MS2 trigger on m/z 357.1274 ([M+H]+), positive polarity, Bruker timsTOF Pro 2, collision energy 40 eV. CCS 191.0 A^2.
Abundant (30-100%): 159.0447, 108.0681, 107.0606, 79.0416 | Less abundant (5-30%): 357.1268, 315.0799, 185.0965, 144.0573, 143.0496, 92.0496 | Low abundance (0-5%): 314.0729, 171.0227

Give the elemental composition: C19H20N2O3S. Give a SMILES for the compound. c1cccc2c(OCCC)ccc(S(=O)(=O)NCc3cccnc3)c12.
